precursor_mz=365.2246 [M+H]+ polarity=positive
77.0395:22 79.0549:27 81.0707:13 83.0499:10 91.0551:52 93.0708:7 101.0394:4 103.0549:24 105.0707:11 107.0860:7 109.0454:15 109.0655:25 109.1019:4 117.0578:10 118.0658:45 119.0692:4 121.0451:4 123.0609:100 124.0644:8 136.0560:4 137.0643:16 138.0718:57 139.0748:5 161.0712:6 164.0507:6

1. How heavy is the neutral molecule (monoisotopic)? 364.2162
2. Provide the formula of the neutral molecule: C20H29FN2O3
3. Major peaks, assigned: 138.0718 C8H9FN+, 137.0643 C8H8FN+, 123.0609 C8H8F+, 117.0578 C8H7N+, 109.0454 C7H6F+, 107.0860 C8H11+, 83.0499 C5H7O+, 81.0707 C6H9+
4. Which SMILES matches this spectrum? COCc1cc(CNC(=O)NC2CCC3(CCOCC3)CC2)ccc1F
5. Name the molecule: 3-{[4-fluoro-3-(methoxymethyl)phenyl]methyl}-1-{3-oxaspiro[5.5]undecan-9-yl}urea
6. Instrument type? Bruker timsTOF Pro 2
7. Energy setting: 60 eV
8. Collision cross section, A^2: 191.3
